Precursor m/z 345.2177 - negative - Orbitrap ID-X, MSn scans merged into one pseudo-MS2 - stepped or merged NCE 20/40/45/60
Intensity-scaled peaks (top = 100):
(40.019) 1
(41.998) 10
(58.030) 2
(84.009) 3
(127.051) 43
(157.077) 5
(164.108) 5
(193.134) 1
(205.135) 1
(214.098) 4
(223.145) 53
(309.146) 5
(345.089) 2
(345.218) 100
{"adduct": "[M-H]-", "candidate_formulas": "C15H31ClN6O (+0.5 ppm), C10H28F2N8O3 (-0.8 ppm), C14H31N6O2P (+1.1 ppm), C20H30N2O3 (-1.9 ppm), C13H27FN8O2 (+2.5 ppm); 9 CHNOPSFCl formulas within 5 ppm", "formula": "C20H30N2O3", "fragments": "223.145 C12H19N2O2-, 127.051 C5H7N2O2-, 41.998 CNO-", "diagnostic_ions": "41.998 = cyanate", "groups": "amide", "smiles": "C1OCC(NC(=O)C2CCC=CCC2)C1NC(=O)C1CCC=CCC1"}
